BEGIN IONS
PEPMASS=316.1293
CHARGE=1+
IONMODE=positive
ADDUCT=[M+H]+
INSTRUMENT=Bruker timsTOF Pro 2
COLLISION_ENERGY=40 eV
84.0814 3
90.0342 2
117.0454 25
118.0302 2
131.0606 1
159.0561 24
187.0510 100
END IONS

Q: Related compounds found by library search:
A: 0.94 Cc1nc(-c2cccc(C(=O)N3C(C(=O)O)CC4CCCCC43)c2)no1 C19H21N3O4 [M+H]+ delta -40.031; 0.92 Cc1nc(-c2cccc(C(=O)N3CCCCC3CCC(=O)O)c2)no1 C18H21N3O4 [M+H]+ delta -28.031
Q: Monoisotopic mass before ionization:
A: 315.1219
Q: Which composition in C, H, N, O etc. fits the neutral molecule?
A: C16H17N3O4
Q: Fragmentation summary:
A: 187.0510 C10H7N2O2+; 159.0561 C9H7N2O+; 117.0454 C7H5N2+
Q: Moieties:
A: carboxylic acid, amide, benzene ring, piperidine
Q: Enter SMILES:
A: Cc1nc(-c2cccc(C(=O)N3CCCCC3C(=O)O)c2)no1
Q: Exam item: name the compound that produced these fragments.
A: (2R)-1-[3-(5-methyl-1,2,4-oxadiazol-3-yl)benzoyl]piperidine-2-carboxylic acid
